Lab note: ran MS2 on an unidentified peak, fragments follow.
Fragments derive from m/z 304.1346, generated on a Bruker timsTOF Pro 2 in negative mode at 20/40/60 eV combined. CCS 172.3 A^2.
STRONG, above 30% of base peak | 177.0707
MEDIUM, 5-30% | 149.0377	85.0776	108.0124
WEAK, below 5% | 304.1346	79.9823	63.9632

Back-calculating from [M-H]-, 304.1346 + 1.0073 yields a neutral mass of 305.1419 Da.
Even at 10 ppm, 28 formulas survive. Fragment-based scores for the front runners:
C11H21FN5O2P +0.6 ppm, 99%
C10H17F2N7O2 +2.3 ppm, 98%
C12H23N3O4S +3.1 ppm, 100%
C8H22F2N5O3P -3.1 ppm, 98%
C7H21F2N7O2S -8.8 ppm, 100%
Tied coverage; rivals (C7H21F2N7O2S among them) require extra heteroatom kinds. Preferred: C12H23N3O4S, +3.1 ppm, RDBE 3.
Reading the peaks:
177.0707 C6H13N2O2S-, loss of C6H9NO2
149.0377 C4H9N2O2S-, loss of C8H13NO2
108.0124 C2H6NO2S-, loss of C10H16N2O2
85.0776 C4H9N2-, loss of C8H13NO4S
Q: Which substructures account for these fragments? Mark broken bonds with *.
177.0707 *N1CCN(S(=O)(=O)CC)CC1
149.0377 *N1CCN(S(*)(=O)=O)CC1
108.0124 *N(*)S(=O)(=O)CC
85.0776 *N1CCN(*)CC1
Match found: C12H23N3O4S / CCS(=O)(=O)N1CCN(C(=O)NC2CCOCC2)CC1
